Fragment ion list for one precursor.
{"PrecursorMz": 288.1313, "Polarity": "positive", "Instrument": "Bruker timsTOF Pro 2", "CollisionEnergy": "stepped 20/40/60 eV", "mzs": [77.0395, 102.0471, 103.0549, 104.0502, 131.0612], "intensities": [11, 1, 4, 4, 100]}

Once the [M+H]+ adduct is accounted for, M = 288.1313 - 1.0073 = 287.1240 Da.
26 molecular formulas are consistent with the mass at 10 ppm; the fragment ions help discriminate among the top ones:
C11H13N9O -1.0 ppm, 100%
C13H16F3N3O -1.8 ppm, 100%
C16H15F2N3 +2.2 ppm, 100%
C15H20ClF2N -4.2 ppm, 100%
Fragment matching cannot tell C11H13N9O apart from C16H15F2N3; the correct formula is C16H15F2N3 (+2.2 ppm, RDBE 10).
Fragment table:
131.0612 C8H7N2+, loss of C8H9F2N
103.0549 C8H7+, loss of C8H9F2N3
77.0395 C6H5+, loss of C10H11F2N3; phenyl
Suggested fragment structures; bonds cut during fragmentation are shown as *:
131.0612 *Cc1ccc2cn[nH]c2c1
With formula C16H15F2N3, the structure that explains the spectrum is Fc1ccc(F)c(CCNCc2ccc3cn[nH]c3c2)c1.
